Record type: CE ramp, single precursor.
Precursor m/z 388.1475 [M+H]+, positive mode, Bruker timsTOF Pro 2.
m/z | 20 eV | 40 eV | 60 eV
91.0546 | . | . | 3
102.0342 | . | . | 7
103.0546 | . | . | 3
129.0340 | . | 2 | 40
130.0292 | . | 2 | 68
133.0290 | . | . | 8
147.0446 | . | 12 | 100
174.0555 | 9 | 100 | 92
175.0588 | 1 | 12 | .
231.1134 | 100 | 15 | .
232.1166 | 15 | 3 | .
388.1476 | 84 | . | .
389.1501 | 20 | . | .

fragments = 231.1134 C13H15N2O2+, 174.0555 C10H8NO2+, 130.0292 C8H4NO+, 129.0340 C9H5O+
formula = C20H19F2N3O3
smiles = CCN(CCN1C(=O)c2ccccc2C1=O)CC(=O)Nc1c(F)cccc1F
name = N-(2,6-difluorophenyl)-2-{[2-(1,3-dioxo-2,3-dihydro-1H-isoindol-2-yl)ethyl](ethyl)amino}acetamide
